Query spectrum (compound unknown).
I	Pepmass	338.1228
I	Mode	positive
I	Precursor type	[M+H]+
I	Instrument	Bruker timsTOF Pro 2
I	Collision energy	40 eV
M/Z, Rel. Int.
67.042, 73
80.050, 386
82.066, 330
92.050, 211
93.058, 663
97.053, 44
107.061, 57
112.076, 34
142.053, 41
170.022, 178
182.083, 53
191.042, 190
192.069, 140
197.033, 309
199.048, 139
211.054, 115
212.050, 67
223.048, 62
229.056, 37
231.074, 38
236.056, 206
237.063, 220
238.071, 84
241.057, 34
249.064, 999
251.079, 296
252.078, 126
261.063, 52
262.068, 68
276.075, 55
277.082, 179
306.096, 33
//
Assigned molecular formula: C15H14F3N5O
Which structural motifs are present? methoxy, aniline nitrogen, nitrile, benzene ring, pyrrolidine, trifluoromethyl
SMILES: COC1CN(c2ccc(C#N)c(C(F)(F)F)c2)CC1c1c[nH]nn1
